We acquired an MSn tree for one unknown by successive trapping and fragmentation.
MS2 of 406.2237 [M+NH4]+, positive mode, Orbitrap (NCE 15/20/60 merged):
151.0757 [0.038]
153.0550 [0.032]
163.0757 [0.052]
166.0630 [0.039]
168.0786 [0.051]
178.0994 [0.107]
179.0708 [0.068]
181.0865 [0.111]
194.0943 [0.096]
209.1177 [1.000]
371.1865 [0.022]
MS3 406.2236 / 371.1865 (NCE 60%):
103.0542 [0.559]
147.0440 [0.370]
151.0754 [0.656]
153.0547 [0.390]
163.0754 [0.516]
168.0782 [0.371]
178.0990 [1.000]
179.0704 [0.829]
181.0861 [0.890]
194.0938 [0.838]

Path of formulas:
C22H32NO6+, minus H5NO gives C22H27O5+
Anyone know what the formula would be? C22H28O6
Q: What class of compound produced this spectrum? Cinnamyl alcohols
2D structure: COc1cc(C=CCO)ccc1OC(C)Cc1cc(OC)c(OC)c(OC)c1
